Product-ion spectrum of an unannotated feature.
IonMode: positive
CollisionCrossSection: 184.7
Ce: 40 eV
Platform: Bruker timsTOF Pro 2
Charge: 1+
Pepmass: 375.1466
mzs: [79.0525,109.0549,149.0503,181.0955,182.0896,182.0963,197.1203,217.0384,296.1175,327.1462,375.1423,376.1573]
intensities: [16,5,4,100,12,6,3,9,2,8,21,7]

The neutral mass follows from [M+Na]+ as 375.1466 - 22.9892 = 352.1574 Da.
Got 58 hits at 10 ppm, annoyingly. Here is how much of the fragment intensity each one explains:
C16H24N4O3S +1.3 ppm, 96%
C11H19F3N8O2 -2.6 ppm, 91%
C19H20F4N2 +3.2 ppm, 93%
C11H25ClN8OS +3.8 ppm, 96%
C17H25N2O4P +6.2 ppm, 93%
Result: C16H24N4O3S (+1.3 ppm, RDBE 7). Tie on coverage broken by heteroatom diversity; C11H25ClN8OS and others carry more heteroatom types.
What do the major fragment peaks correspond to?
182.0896 C6H13N3NaO2+, loss of C10H11NOS
181.0955 C7H14N2NaO2+, loss of C9H10N2OS
Substructures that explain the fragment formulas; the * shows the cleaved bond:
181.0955 *N1CCCN(C(=O)OC)CC1
Our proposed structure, COC(=O)N1CCCN(C(=O)Nc2nc3c(s2)CCCCC3)CC1, matches the formula C16H24N4O3S.
